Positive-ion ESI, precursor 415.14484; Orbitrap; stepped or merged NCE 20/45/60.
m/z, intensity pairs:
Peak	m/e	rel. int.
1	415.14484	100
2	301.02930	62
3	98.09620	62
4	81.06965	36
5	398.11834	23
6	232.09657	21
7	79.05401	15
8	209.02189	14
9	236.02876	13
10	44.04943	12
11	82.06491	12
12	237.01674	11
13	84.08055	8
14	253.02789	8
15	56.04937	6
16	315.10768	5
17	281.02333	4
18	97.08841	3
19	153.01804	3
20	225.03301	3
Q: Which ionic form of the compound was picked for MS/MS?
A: [M+H]+
Q: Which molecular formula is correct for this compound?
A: C17H20F6N2O3
Q: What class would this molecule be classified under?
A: Benzene and substituted derivatives / Benzoic acids and derivatives
Q: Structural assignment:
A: O=C(NCC1CCCCN1)c1cc(OCC(F)(F)F)ccc1OCC(F)(F)F
Q: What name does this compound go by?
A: flecainide
